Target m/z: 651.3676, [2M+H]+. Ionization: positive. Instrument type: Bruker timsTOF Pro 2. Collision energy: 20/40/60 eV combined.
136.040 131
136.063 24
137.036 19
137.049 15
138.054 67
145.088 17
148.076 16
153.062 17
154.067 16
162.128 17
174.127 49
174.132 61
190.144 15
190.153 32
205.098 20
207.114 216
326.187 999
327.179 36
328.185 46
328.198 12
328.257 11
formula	C19H23N3O2
precursor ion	C38H47N6O4+
fragments	326.187 C19H24N3O2+, 207.114 C11H15N2O2+, 174.127 C12H16N+, 138.054 C7H8NO2+, 136.040 C7H6NO2+
name	5-(3-ethyl-1-methyl-2,3,4,5-tetrahydro-1H-1,4-benzodiazepine-4-carbonyl)-1-methyl-1,2-dihydropyridin-2-one
smiles	N1(C)CC(CC)N(C(=O)c2ccc(=O)n(C)c2)Cc2ccccc21
